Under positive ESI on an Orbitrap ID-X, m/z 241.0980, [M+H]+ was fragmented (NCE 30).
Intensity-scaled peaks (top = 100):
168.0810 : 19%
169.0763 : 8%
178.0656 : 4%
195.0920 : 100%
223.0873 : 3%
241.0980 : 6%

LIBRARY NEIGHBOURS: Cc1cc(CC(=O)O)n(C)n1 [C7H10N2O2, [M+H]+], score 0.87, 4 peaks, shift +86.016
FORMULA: C14H12N2O2
FRAGMENTS: 223.0873 C14H11N2O+; 195.0920 C13H11N2+; 178.0656 C13H8N+
NEUTRAL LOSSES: H2O (water) to 223.0873, CH2O2 (formic acid (or H2O + CO)) to 195.0920
GROUPS: carboxylic acid; aniline nitrogen; benzene ring; pyridine
SMILES: Nc1ccc(C=Cc2cccc(C(=O)O)n2)cc1
